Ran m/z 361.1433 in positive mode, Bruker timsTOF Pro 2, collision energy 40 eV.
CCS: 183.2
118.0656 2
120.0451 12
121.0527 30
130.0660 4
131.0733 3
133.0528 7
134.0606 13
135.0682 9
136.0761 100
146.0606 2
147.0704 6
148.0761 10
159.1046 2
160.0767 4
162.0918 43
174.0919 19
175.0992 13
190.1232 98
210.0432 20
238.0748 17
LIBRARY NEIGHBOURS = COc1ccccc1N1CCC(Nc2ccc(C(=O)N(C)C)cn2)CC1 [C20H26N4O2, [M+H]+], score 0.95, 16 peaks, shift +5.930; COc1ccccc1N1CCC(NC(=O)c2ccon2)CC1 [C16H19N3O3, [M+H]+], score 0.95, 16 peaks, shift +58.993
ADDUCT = [M+H]+
FORMULA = C18H21ClN4O2
FRAGMENTS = 210.0432 C9H9ClN3O+, 190.1232 C12H16NO+, 174.0919 C11H12NO+, 162.0918 C10H12NO+, 136.0761 C8H10NO+
SMILES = NC(=O)c1cnc(NC2CCN(c3ccccc3OC)CC2)c(Cl)c1
